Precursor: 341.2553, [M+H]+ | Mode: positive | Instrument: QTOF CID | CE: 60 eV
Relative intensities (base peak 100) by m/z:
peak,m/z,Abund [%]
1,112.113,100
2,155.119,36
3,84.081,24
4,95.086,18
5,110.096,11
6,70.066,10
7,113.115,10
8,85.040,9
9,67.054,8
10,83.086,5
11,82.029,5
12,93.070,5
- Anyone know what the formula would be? C17H32N4O3
- Candidate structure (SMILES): COCCC(=O)N1CCC(NC(=O)NCC2CCCCCN2)CC1
